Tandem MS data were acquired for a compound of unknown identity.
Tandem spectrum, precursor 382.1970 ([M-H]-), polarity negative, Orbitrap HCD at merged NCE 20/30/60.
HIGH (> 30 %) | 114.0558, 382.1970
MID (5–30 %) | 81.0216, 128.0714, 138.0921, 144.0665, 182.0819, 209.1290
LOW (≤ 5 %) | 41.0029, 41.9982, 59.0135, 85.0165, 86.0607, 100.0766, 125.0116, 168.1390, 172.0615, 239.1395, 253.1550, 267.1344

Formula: C18H29N3O6
Smiles: CCCNC(=O)C1OC1C(=O)NC(C(=O)N1CCCC1C(=O)O)C(C)CC
